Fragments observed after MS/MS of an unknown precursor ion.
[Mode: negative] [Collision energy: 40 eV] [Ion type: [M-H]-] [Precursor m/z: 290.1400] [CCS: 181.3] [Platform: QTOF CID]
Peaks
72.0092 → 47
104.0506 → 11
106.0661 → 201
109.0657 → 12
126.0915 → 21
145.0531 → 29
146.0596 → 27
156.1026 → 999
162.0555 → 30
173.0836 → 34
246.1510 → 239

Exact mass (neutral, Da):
291.1471
Precursor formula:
C16H20NO4-
Label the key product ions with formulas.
246.1510 C15H20NO2-, 156.1026 C8H14NO2-, 106.0661 C7H8N-
Peak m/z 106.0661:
C7H8N-
Which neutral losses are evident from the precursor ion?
CO2 (carbon dioxide) to 246.1510
Determine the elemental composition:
C16H21NO4
How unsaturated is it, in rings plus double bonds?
7
Functional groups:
carboxylic acid; amide; benzene ring
Which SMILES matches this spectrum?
Cc1ccc(NC(=O)C2OCCC2C(C)C)cc1C(=O)O
